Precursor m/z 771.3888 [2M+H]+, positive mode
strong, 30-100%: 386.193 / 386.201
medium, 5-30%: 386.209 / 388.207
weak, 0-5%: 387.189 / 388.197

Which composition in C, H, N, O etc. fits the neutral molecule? C20H24FN5O2. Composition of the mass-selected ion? C40H49F2N10O4+. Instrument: Bruker timsTOF Pro 2. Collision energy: 20 eV.
